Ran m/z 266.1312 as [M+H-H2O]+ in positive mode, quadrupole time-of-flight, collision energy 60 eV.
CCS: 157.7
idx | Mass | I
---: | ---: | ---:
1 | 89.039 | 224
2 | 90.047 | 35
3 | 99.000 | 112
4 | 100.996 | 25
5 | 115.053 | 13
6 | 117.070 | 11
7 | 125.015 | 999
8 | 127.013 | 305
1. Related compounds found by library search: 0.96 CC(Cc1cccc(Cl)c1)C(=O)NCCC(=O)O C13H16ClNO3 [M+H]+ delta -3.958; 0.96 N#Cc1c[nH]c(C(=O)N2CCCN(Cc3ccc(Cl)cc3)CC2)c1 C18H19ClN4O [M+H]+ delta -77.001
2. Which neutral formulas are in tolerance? C8H22ClN7S (-0.4 ppm), C11H23FNO4P (-1.4 ppm), C15H22ClNO2 (+2.1 ppm), C10H22FN3O3S (-7.4 ppm), C11H26NO3PS (-9.2 ppm); 22 CHNOPSFCl formulas within 10 ppm
3. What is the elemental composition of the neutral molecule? C15H22ClNO2
4. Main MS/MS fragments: 125.015 C7H6Cl+; 90.047 C7H6+; 89.039 C7H5+
5. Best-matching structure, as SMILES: CC(Cc1cccc(Cl)c1)C(=O)NCC(C)(C)CO
